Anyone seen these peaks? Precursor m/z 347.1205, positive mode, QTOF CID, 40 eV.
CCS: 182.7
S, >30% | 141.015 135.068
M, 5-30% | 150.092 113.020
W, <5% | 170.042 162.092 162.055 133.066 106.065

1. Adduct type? [M+H]+
2. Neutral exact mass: 346.1129
3. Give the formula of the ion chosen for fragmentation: C18H17F2N2O3+
4. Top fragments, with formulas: 141.015 C7H3F2O+, 113.020 C6H3F2+
5. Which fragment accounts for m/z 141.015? C7H3F2O+
6. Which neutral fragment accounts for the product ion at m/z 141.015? C11H14N2O2
7. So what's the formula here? C18H16F2N2O3
8. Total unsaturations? 11
9. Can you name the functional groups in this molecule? amide; benzene ring; aryl fluoride
10. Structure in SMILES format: CN(C(=O)CNC(=O)c1ccc(F)c(F)c1)c1ccc2c(c1)CCO2
